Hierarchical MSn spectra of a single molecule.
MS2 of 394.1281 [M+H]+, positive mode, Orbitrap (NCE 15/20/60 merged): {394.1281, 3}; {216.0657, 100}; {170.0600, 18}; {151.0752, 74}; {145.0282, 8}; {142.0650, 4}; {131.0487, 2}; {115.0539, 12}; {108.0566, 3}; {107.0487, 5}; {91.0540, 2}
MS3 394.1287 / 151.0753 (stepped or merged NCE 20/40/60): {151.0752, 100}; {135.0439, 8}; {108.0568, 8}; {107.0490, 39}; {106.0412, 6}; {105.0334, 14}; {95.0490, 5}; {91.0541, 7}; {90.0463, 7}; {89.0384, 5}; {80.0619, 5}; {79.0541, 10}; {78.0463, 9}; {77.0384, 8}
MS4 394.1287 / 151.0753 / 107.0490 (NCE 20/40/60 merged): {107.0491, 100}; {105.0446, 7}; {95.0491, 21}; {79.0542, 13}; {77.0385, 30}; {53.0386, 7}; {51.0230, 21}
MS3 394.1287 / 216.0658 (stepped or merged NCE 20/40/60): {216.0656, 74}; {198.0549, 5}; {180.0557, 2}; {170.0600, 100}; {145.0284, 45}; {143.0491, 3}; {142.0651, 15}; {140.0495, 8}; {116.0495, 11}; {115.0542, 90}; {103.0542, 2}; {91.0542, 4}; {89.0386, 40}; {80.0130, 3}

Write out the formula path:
C22H20NO6+, minus C13H9NO4 gives C9H11O2+, minus C2H4O gives C7H7O+
C22H20NO6+, minus C10H10O3 gives C12H10NO3+
1. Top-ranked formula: C22H19NO6
2. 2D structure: C(OC(=O)Cc1ccc(OC)c(OC)c1)c1cc(-c2cc3ccccc3o2)on1
